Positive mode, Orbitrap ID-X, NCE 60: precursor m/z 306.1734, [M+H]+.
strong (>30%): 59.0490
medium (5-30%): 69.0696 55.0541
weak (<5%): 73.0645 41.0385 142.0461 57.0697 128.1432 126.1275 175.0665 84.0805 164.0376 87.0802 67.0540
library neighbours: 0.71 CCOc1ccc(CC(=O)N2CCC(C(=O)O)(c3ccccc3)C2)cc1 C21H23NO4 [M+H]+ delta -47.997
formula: C14H27NO4S
smiles: CC1CCCC(C)CN1S(=O)(=O)CC(C)(C)C(=O)OC
